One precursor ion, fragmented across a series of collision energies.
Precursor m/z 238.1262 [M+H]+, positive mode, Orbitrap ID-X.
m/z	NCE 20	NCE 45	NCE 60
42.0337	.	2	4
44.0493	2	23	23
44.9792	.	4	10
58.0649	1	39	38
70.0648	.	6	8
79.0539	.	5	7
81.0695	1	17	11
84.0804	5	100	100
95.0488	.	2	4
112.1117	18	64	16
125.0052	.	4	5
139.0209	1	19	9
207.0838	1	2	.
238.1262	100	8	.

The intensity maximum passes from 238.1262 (C13H20NOS+) at low energy to 84.0804 (C5H10N+) at high energy.
{"fragments": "139.0209 C7H7OS+, 112.1117 C7H14N+, 84.0804 C5H10N+, 81.0695 C6H9+, 58.0649 C3H8N+, 44.9792 CHS+, 44.0493 C2H6N+", "formula": "C13H19NOS", "class": "Organosulfur compounds > Thioethers > Aryl thioethers", "smiles": "CN1CCCC1CCSc1ccc(O)cc1"}
